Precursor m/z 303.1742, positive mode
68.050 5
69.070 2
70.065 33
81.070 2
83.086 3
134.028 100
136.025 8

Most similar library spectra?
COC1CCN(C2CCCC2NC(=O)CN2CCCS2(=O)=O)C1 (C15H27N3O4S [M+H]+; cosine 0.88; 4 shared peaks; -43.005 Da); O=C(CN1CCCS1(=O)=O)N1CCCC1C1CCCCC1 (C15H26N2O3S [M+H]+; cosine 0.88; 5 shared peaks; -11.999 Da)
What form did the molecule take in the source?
[M+H]+
If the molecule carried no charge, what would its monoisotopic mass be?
302.1664
Candidate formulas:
C14H26N2O3S (+1.7 ppm), C10H25F2N4O2P (-4.6 ppm), C11H25ClF2N4O (-5.2 ppm), C12H23FN6S (-6.5 ppm), C14H26F4S (-7.3 ppm); 19 CHNOPSFCl formulas within 10 ppm
Which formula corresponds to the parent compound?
C14H26N2O3S
MS2 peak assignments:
134.028 C4H8NO2S+, 70.065 C4H8N+, 68.050 C4H6N+
Deduced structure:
CC(C)(C)CC1CCCN1C(=O)CN1CCCS1(=O)=O
Instrument:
Bruker timsTOF Pro 2
Energy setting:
60 eV
Collision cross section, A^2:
172.6
